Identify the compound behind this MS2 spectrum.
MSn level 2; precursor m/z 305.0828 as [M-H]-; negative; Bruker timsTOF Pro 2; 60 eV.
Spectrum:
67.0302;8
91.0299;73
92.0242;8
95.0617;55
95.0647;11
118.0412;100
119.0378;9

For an [M-H]- ion, the uncharged species has mass 305.0828 + 1.0073 = 306.0901 Da.
61 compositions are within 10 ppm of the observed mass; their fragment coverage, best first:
C12H14N6O2S +0.6 ppm, 100%
C11H18N2O6S +5.0 ppm, 100%
C13H15N4O3P +6.2 ppm, 100%
Fragment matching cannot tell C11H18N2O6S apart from C12H14N6O2S; the correct formula is C12H14N6O2S (+0.6 ppm, RDBE 9).
The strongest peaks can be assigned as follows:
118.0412 C6H4N3-, loss of C6H9N3O2S
95.0617 C5H7N2-, loss of C7H6N4O2S
67.0302 C3H3N2-, loss of C9H10N4O2S
Portions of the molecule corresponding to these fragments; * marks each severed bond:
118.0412 *c1nnc2ccccn12
95.0617 *c1cnn(CC)c1
67.0302 *c1cnn(*)c1
Identified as CCn1cc(S(=O)(=O)NCc2nnc3ccccn23)cn1 (molecular formula C12H14N6O2S).
